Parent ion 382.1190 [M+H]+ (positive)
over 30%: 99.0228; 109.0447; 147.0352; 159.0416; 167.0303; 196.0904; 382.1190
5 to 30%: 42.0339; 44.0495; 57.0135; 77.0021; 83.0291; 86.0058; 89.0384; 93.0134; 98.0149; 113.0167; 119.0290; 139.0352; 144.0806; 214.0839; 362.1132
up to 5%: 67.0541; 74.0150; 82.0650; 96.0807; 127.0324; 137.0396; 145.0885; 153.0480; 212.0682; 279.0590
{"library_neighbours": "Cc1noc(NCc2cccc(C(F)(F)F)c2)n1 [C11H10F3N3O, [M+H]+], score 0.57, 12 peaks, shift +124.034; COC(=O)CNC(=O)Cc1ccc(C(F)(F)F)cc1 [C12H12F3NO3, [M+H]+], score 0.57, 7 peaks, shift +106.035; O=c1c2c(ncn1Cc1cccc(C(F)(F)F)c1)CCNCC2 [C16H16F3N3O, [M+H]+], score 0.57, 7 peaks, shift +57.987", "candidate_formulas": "C17H29Cl2NS2 (-0.3 ppm), C17H20ClF4NO2 (-0.4 ppm), C18H18F3N3OS (-1.4 ppm), C13H21F2N5O2S2 (+3.3 ppm), C14H21ClFN3O6 (+3.8 ppm); 68 CHNOPSFCl formulas within 5 ppm", "formula": "C18H18F3N3OS", "fragments": "196.0904 C9H14N3S+, 167.0303 C9H5F2O+, 159.0416 C8H6F3+, 139.0352 C8H5F2+, 119.0290 C8H4F+, 109.0447 C7H6F+, 99.0228 C8H3+, 86.0058 C3H4NS+", "groups": "amide; benzene ring; pyrrolidine; thiazole; trifluoromethyl", "smiles": "O=C(Cc1ccc(C(F)(F)F)cc1)N1CC2CN(c3nccs3)CC2C1", "name": "1-[5-(1,3-thiazol-2-yl)-octahydropyrrolo[3,4-c]pyrrol-2-yl]-2-[4-(trifluoromethyl)phenyl]ethan-1-one", "instrument": "Orbitrap ID-X, MSn scans merged into one pseudo-MS2", "collision_energy": "stepped or merged NCE 20/40/45/60"}
